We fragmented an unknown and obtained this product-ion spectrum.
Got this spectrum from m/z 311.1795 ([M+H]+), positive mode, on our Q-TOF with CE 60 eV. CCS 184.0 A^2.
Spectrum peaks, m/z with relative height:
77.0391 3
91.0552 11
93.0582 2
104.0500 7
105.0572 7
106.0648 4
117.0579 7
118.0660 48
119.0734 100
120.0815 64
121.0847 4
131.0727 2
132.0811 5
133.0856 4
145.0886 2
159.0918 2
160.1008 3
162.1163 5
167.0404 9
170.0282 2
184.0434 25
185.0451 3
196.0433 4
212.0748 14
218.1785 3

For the [M+H]+ case the neutral comes to 311.1795 - 1.0073 = 310.1722 Da.
Elemental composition C16H26N2O2S (+2.3 ppm, RDBE 5), picked from 24 formulas within 10 ppm.
With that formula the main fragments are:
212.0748 C10H14NO2S+, loss of C6H13N
184.0434 C8H10NO2S+, loss of C8H17N
167.0404 C8H9NOS+, loss of C8H18NO
120.0815 C8H10N+, loss of C8H17NO2S
119.0734 C8H9N+, loss of C8H18NO2S
118.0660 C8H8N+, loss of C8H19NO2S
117.0579 C8H7N+, loss of C8H20NO2S
105.0572 C7H7N+, loss of C9H20NO2S
104.0500 C7H6N+, loss of C9H21NO2S
Pieces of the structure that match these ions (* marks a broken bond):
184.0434 *N(*)c1ccc(S(=O)(=O)CC)cc1
Verdict: 1-[4-(ethanesulfonyl)phenyl]-4-(2-methylpropyl)piperazine, formula C16H26N2O2S, SMILES c1(S(=O)(=O)CC)ccc(N2CCN(CC(C)C)CC2)cc1.
